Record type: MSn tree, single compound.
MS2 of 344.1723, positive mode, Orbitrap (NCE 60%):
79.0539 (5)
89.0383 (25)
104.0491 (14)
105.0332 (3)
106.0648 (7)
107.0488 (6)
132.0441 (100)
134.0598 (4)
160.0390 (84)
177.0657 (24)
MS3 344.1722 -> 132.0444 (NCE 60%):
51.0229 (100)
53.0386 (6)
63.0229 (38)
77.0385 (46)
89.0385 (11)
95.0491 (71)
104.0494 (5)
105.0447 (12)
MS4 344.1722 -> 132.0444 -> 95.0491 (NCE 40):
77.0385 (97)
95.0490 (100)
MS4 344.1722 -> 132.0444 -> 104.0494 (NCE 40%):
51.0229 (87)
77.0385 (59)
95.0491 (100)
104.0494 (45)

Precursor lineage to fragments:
C17H22N5O3+ -(C9H16N4O2)-> C8H6NO+ -(CO)-> C7H6N+
Which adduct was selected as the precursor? [M+H]+
Formula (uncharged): C17H21N5O3
SMILES: Cc1noc(C2CCN(C(=O)c3ccc(CNC(N)=O)cc3)CC2)n1
Compound: ({4-[4-(3-methyl-1,2,4-oxadiazol-5-yl)piperidine-1-carbonyl]phenyl}methyl)urea
